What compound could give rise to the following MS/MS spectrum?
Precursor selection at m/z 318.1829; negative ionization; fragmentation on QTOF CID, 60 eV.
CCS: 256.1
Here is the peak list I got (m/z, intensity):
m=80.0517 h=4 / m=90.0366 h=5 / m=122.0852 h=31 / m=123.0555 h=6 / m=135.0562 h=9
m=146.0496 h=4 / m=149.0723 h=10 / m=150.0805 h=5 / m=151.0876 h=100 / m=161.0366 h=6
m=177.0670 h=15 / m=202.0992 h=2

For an [M-H]- ion, the uncharged species has mass 318.1829 + 1.0073 = 319.1902 Da.
16 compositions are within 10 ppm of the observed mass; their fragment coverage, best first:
C10H25N9OS -0.3 ppm, 95%
C17H25N3O3 +1.8 ppm, 95%
C10H22FN9O2 +6.7 ppm, 89%
C12H23F2N7O -9.5 ppm, 88%
Parsimony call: C17H25N3O3 (+1.8 ppm, RDBE 7) beats C10H25N9OS, which covers the fragments equally but needs more heteroatom kinds.
Proposed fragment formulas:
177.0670 C9H9N2O2-, loss of C8H15NO
161.0366 C8H5N2O2-, loss of C9H19NO
151.0876 C8H11N2O-, loss of C9H13NO2
149.0723 C8H9N2O-, loss of C9H15NO2
135.0562 C7H7N2O-, loss of C10H17NO2
122.0852 C7H10N2-, loss of C10H14NO3
90.0366 C6H4N-, loss of C11H20N2O3
Possible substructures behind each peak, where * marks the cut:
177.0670 *C(=O)c1c(C)nc(C(C)C)[nH]c1=O
151.0876 *c1c(C)nc(C(C)C)[nH]c1=O
149.0723 *c1c(C)nc(C(C)C)[nH]c1=O
The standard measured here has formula C17H25N3O3 and structure Cc1nc(C(C)C)[nH]c(=O)c1C(=O)N1CCOC2(CCCC2)C1.
